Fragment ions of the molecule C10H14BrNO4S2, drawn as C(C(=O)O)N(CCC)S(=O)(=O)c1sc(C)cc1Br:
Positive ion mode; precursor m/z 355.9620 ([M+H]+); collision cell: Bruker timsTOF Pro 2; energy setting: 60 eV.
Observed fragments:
over 30%: 162.9211 [C4H4BrS+],130.9494,96.0035 [C5H4S+],84.0032
5 to 30%: 190.9166,174.9217 [C5H4BrS+],122.8914,98.0185 [C5H6S+],97.0109 [C5H5S+],94.9958 [C5H3S+],68.9808
up to 5%: 109.9895 [CH4NO3S+],70.9957
Ion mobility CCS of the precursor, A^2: 159.5
